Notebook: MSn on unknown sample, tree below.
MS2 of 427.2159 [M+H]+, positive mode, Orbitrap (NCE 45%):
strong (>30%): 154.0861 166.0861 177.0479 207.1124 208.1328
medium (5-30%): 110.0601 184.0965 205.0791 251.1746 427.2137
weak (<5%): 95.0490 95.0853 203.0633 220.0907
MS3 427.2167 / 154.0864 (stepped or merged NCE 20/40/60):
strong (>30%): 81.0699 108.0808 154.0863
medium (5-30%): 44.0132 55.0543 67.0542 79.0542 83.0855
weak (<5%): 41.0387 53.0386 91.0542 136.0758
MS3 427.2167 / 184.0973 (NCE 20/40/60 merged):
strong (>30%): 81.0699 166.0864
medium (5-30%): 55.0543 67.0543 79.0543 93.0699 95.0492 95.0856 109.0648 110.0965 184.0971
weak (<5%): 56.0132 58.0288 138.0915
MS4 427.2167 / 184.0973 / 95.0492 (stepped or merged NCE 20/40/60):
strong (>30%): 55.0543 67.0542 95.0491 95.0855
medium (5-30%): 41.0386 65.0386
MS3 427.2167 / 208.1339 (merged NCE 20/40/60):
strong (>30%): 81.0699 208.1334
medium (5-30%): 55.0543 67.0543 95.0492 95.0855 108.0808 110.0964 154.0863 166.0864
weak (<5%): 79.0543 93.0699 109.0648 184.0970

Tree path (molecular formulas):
C23H31N4O2S+, minus C15H19N3S gives C8H12NO2+
C23H31N4O2S+, minus C11H13N3S gives C12H18NO2+
{"formula": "C23H30N4O2S", "smiles": "O=C1C2CCCCC2C(=O)N1CCCCN1CCN(c2nsc3ccccc23)CC1", "name": "Perospirone"}
